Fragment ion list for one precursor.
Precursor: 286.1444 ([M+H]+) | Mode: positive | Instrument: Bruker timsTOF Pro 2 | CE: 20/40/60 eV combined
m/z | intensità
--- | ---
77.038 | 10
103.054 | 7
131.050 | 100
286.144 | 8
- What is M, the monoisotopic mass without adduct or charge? 285.1365
- PRECURSOR_FORMULA: C17H20NO3+
- Determine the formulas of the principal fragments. 131.050 C9H7O+, 103.054 C8H7+, 77.038 C6H5+
- Label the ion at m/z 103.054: C8H7+
- Neutral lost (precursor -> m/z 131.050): C8H13NO2
- Diagnostic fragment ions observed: 77.038 = phenyl
- What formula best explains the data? C17H19NO3
- RDB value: 9
- Groups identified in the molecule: carboxylic acid; tertiary amine; benzene ring; pyrrolidine; furan
- Best-matching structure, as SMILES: C1CCC2CN(Cc3cc4ccccc4o3)CC12C(=O)O
